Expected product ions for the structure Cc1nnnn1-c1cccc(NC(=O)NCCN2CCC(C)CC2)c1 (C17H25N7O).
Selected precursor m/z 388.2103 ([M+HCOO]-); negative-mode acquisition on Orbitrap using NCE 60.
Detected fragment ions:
1) 44.9977	17%
2) 131.0484	75%
3) 131.0608	17% C8H7N2-
4) 145.0640	32% C8H7N3-
5) 146.0718	39% C8H8N3-
6) 172.0511	5%
7) 174.0778	100% C8H8N5-
